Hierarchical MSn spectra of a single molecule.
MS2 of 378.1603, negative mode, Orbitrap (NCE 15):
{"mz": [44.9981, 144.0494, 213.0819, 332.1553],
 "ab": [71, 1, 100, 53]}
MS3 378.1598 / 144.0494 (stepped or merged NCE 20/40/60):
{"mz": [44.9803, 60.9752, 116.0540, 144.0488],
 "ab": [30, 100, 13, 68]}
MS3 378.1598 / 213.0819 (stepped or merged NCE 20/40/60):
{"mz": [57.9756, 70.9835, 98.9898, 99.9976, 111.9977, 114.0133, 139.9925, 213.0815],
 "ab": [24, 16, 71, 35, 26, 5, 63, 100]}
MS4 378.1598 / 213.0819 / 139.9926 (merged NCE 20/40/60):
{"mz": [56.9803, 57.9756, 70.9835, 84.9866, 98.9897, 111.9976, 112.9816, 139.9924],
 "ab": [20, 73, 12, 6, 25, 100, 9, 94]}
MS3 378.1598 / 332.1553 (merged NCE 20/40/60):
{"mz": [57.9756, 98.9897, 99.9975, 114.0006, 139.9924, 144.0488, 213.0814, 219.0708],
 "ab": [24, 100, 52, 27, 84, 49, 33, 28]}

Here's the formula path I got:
C17H24N5O3S-, minus C11H14N4O2 gives C6H10NOS-
C17H24N5O3S-, minus C9H11NO2 gives C8H13N4OS-, minus C4H11N gives C4H2N3OS-
C17H24N5O3S-, minus CH2O2 gives C16H22N5OS-
Which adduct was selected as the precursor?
[M+HCOO]-
Chemical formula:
C16H23N5OS
Molecular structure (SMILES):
Cc1ccc(CNn2cnnc2SCC(=O)NC(C)(C)C)cc1
